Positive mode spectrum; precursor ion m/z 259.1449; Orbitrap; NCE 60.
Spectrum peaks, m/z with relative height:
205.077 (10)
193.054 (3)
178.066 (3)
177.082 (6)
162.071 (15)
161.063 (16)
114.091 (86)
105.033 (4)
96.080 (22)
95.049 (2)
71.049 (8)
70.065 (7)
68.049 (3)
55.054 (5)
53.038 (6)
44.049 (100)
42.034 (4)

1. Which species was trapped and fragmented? [M+H]+
2. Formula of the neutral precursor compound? C15H18N2O2
3. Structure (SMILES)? OC1CCN(Cc2cc(-c3ccccc3)on2)CC1
